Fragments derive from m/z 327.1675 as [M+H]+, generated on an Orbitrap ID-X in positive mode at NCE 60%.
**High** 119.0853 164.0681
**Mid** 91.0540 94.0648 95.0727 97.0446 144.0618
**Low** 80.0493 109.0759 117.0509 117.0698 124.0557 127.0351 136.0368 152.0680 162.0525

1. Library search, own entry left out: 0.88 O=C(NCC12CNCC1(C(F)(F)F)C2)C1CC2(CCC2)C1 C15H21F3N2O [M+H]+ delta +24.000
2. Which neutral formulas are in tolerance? C15H26N4S2 (+1.0 ppm), C17H21F3N2O (-1.1 ppm), C19H25ClF2 (-3.3 ppm), C14H22N4O5 (+3.7 ppm); 19 CHNOPSFCl formulas within 5 ppm
3. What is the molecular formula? C17H21F3N2O
4. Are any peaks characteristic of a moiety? 91.0540 = benzyl/tropylium
5. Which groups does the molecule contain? amide; secondary amine; benzene ring; piperidine; pyrrolidine; trifluoromethyl
6. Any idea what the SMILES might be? CCc1cccc(CC(=O)NCC23CNCC2(C(F)(F)F)C3)c1
